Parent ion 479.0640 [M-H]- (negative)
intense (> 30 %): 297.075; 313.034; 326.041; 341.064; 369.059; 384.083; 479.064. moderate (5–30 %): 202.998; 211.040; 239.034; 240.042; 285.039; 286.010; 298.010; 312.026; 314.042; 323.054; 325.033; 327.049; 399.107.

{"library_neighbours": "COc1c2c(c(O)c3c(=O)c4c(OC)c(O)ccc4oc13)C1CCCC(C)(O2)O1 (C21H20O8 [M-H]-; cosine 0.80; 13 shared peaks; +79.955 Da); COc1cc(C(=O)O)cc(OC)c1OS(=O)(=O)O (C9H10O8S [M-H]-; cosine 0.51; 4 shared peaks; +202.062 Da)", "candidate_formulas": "C13H24N2O13S2 (-1.5 ppm), C21H20O11S (-2.8 ppm), C27H19Cl2FO3 (+3.6 ppm), C12H19F6N2O9P (-4.1 ppm); 256 CHNOPSFCl formulas within 5 ppm", "formula": "C21H20O11S", "class": "Benzopyrans / 1-benzopyrans", "smiles": "COc1c2c(c(O)c3c(=O)c4c(OC)c(OS(=O)(=O)O)ccc4oc13)C1CCCC(C)(O2)O1", "instrument": "Orbitrap ID-X, MSn scans merged into one pseudo-MS2", "collision_energy": "stepped or merged NCE 20/40/45/60"}
